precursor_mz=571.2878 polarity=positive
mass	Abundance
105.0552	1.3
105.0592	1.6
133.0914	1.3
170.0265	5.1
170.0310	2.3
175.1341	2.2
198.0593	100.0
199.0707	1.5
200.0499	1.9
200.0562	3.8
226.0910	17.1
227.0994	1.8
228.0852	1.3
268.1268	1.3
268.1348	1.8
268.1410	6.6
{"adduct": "[2M+H]+", "neutral_mass": "285.1399", "formula": "C14H23NO3S", "smiles": "CCS(=O)(=O)c1ccc(NCC(C)(O)C(C)C)cc1", "instrument": "Bruker timsTOF Pro 2", "collision_energy": "60 eV", "ccs": "239.7"}
